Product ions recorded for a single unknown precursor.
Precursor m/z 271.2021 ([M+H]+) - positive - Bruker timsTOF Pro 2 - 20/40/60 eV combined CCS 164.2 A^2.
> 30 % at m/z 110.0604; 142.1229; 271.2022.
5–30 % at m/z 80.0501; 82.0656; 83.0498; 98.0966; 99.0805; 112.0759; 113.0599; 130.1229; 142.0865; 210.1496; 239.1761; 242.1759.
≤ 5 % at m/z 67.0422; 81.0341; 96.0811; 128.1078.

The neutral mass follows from [M+H]+ as 271.2021 - 1.0073 = 270.1948 Da.
Formula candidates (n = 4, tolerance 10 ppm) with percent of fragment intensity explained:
C14H26N2O3 +1.8 ppm, 92%
C12H23FN6 -7.4 ppm, 10%
C7H23FN8O2 +7.5 ppm, 11%
The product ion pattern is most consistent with C14H26N2O3 (mass error +1.8 ppm, RDBE 3).
The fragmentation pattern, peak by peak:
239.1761 C13H23N2O2+, loss of methanol (CH4O)
142.1229 C8H16NO+, loss of C6H11NO2
130.1229 C7H16NO+, loss of C7H11NO2
110.0604 C6H8NO+, loss of C8H19NO2
83.0498 C5H7O+, loss of C9H20N2O2
Assigned: 3-methoxy-1-[3-(methoxymethyl)pyrrolidine-3-carbonyl]-4-methylpiperidine / C14H26N2O3 / COCC1(C(=O)N2CCC(C)C(OC)C2)CCNC1
